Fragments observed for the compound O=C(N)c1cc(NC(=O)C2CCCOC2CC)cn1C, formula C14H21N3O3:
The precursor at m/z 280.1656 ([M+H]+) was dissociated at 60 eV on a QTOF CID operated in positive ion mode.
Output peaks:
major, 30-100%: 80.0504 [C5H6N+]	95.0608 [C5H7N2+]	97.0770 [C5H9N2+]	138.0666 [C6H8N3O+]
moderate, 5-30%: 66.0343 [C4H4N+]	67.0559 [C5H7+]	68.0510 [C4H6N+]	78.0348 [C5H4N+]	82.0533 [C4H6N2+]	93.0459 [C5H5N2+]	95.0865 [C7H11+]	96.0454 [C5H6NO+]	106.0404 [C5H4N3+]	108.0330 [C5H4N2O+]	123.0552 [C6H7N2O+]	149.0348 [C7H5N2O2+]
